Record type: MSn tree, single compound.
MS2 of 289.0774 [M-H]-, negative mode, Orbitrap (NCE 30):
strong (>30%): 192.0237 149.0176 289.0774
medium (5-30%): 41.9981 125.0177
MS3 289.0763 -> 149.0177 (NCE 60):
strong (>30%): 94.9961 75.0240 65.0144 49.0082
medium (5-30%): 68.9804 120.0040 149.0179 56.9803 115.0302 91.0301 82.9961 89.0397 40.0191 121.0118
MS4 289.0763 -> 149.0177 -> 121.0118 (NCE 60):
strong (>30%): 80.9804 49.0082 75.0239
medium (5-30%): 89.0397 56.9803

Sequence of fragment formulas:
C13H13N4O2S- -(C6H8N2O2)-> C7H5N2S- -(N2)-> C7H5S-
Question: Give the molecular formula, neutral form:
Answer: C13H14N4O2S
Question: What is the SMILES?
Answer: NC(=O)C1CCN(C(=O)c2cc(-c3cccs3)[nH]n2)C1
Question: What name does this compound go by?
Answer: 1-[3-(thiophen-2-yl)-1H-pyrazole-5-carbonyl]pyrrolidine-3-carboxamide
